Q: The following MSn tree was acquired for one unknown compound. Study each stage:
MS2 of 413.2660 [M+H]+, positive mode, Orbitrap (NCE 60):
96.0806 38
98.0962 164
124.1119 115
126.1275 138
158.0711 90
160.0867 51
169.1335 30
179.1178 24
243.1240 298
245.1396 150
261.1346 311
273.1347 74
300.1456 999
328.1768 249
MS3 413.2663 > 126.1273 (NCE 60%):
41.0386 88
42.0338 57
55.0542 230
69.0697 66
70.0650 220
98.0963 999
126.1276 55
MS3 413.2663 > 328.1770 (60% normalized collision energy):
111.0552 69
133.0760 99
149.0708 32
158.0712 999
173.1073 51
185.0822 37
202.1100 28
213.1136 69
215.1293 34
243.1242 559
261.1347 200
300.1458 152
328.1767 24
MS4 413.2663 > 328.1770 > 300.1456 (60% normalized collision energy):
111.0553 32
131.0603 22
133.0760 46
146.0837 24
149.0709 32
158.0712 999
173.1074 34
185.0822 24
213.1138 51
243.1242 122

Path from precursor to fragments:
C22H33N6O2+ -(C14H17N5O2)-> C8H16N+
C22H33N6O2+ -(C5H11N)-> C17H22N5O2+ -(C2H4)-> C15H18N5O2+
Suggest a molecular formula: C22H32N6O2. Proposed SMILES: Cc1cc(C)c2c(N3CCOCC3)nc(C(=O)NCCCN3CCCCC3)nc2n1.
